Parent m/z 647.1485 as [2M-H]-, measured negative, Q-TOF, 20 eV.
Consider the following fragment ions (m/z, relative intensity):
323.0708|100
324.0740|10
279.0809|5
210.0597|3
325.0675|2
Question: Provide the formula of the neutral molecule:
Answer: C14H16N2O5S
Question: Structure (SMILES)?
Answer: COc1ccc(CNC(=O)CN2CSCC2=O)cc1C(=O)O
Question: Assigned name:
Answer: 2-methoxy-5-{[2-(4-oxo-1,3-thiazolidin-3-yl)acetamido]methyl}benzoic acid
